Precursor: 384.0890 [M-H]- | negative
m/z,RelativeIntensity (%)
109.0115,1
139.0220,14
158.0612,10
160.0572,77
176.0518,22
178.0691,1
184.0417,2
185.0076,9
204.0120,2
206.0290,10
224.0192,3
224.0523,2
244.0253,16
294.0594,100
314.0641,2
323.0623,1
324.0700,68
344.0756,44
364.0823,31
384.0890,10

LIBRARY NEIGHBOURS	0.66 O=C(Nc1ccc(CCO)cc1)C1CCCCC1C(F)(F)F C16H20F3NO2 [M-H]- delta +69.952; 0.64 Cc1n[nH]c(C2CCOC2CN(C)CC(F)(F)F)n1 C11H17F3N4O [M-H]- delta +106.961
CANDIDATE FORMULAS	C18H18F3NO3S (+0.9 ppm), C13H22ClF2N5S2 (-2.7 ppm), C8H19F4N7O2S2 (-3.9 ppm), C15H14F3N5O4 (-9.1 ppm), C21H21ClNO2P (-9.3 ppm); 147 CHNOPSFCl formulas within 10 ppm
FORMULA	C18H18F3NO3S
FRAGMENTS	364.0823 C18H16F2NO3S-, 344.0756 C18H15FNO3S-, 324.0700 C18H14NO3S-, 176.0518 C10H7FNO-, 158.0612 C10H8NO-, 139.0220 C7H7OS-
RDBE	9
SMILES	Cc1ccc(CNC(=O)c2cc3c(s2)CCOC3)c(OCC(F)(F)F)c1
NAME	N-{[4-methyl-2-(2,2,2-trifluoroethoxy)phenyl]methyl}-4H,6H,7H-thieno[3,2-c]pyran-2-carboxamide
INSTRUMENT	Bruker timsTOF Pro 2
COLLISION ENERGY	20 eV
CCS	191.4
